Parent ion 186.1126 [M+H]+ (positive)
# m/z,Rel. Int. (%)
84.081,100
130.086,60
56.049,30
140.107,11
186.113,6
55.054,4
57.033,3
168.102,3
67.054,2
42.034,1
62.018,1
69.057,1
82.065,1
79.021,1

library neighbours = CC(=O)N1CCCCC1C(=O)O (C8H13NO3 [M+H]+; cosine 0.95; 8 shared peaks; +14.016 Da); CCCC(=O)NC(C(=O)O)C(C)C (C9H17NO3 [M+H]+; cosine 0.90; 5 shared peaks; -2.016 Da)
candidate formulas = C9H15NO3 (+0.7 ppm)
formula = C9H15NO3
fragments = 130.086 C6H12NO2+, 84.081 C5H10N+, 56.049 C3H6N+
rdbe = 3
smiles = C1CCN(C(=O)CC)C(C(=O)O)C1
instrument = Orbitrap ID-X, MSn scans merged into one pseudo-MS2
collision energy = merged NCE 15/20/40/60
